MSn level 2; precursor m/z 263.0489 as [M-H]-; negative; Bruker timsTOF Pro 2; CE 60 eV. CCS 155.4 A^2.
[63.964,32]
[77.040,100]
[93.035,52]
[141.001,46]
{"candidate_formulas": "C7H13ClN6OS (+0.6 ppm), C12H12N2O3S (-2.6 ppm), C12H9FN2O4 (+5.8 ppm), C7H15F3N2OS2 (-6.1 ppm), C17H9FO2 (-9.4 ppm); 39 CHNOPSFCl formulas within 10 ppm", "formula": "C12H12N2O3S", "precursor_ion": "C12H11N2O3S-", "smiles": "Cc1ccc(NS(=O)(=O)c2ccccc2)c(O)n1"}
